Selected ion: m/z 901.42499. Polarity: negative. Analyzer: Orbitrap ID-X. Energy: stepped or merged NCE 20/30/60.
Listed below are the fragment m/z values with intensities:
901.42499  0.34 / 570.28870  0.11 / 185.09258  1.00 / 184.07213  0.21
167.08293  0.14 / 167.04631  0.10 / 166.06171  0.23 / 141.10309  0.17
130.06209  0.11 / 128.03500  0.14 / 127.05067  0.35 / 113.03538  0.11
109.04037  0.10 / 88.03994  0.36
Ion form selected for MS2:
[M-H]-
Enter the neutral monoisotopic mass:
902.4345
Formula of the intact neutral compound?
C37H62N10O16
Structure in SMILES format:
CC(NC(=O)C1CCCN1C(=O)C(C)NC(=O)C(NC(=O)C(CCC(N)=O)NC(=O)C(CO)NC(=O)C(NC(=O)C(CCC(=O)O)NC(=O)C(N)C(C)O)C(C)O)C(C)C)C(=O)O
Name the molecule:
Rhodopsin Epitope Tag
